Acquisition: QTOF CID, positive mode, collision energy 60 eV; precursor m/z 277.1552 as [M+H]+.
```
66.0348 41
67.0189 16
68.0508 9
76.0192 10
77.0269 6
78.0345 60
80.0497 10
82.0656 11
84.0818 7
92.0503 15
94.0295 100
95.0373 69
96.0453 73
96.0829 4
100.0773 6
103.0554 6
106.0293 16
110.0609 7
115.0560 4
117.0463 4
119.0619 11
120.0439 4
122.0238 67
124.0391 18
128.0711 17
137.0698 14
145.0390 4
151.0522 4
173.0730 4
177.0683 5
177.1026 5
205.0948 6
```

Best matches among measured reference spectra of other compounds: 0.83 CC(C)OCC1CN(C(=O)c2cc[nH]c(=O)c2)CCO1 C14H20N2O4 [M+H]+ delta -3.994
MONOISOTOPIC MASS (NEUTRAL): 276.1474
Which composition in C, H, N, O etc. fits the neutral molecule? C15H20N2O3
Proposed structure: O=C(c1ccnc(OC2CCC2)c1)N1CCC(CO)C1
